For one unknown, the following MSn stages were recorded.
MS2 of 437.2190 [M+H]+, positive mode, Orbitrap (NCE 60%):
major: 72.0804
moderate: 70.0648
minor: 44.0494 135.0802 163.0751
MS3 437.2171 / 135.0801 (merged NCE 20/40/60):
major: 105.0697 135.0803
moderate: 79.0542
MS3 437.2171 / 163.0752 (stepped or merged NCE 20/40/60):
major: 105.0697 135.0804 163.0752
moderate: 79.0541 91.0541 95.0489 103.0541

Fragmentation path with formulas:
C24H29N4O4+, minus C15H18N4O3 gives C9H11O+
C24H29N4O4+, minus C14H18N4O2 gives C10H11O2+
Which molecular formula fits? C24H28N4O4
Proposed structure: COc1ccc2c(c1)CC(C(=O)Nc1ccc(-c3cn[nH]c3)cc1OCCN(C)C)CO2
State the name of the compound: chroman 1
